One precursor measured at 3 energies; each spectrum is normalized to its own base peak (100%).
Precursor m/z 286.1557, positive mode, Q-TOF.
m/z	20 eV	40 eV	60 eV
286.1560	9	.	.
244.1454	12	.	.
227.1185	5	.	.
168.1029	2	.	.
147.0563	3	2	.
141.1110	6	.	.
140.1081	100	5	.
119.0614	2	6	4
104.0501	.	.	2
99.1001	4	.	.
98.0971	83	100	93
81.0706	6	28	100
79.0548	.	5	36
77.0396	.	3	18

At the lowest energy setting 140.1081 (C8H14NO+) is the base peak; at the highest, 81.0706 (C6H9+) is.
1. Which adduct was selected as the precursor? [M+H]+
2. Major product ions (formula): 244.1454 C14H18N3O+, 140.1081 C8H14NO+, 98.0971 C6H12N+, 81.0706 C6H9+, 79.0548 C6H7+, 77.0396 C6H5+
3. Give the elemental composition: C16H19N3O2
4. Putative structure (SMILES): CC(=O)NC(c1nc(-c2ccccc2)no1)C1CCCC1
